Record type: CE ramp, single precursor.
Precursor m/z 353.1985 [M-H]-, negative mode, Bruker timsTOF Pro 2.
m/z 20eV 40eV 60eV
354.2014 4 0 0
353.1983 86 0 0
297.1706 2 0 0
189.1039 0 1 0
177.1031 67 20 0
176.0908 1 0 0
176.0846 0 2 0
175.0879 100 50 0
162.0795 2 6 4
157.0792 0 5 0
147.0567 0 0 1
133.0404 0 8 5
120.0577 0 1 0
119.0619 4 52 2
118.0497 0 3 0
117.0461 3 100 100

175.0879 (C10H11N2O-) dominates at low energy and 117.0461 (C7H5N2-) at high energy.
{"fragments": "177.1031 C10H13N2O-; 175.0879 C10H11N2O-; 119.0619 C7H7N2-; 117.0461 C7H5N2-", "formula": "C20H26N4O2", "smiles": "CCc1nn(C)c(CC)c1CC(=O)N1CC(C)C(=O)Nc2ccccc21"}
